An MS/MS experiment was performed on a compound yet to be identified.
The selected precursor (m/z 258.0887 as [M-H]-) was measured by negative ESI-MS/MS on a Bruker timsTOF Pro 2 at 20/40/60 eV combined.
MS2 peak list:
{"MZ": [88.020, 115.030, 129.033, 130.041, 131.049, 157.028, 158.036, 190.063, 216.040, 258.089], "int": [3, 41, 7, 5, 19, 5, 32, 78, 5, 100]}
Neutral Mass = 259.0957
Formula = C13H13N3O3
Smiles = n1c(NC(=O)C2CC2)[nH]c2cccc(C(=O)OC)c12
